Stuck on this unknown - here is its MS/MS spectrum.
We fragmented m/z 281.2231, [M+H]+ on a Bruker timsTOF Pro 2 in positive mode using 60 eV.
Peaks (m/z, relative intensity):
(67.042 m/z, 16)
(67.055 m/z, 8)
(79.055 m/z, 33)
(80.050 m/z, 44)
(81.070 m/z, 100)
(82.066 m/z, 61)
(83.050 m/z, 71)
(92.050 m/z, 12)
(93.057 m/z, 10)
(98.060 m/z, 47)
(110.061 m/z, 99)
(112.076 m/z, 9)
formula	C16H28N2O2
smiles	COCC1(C(=O)NC2CCC3CCCC3C2)CCNC1
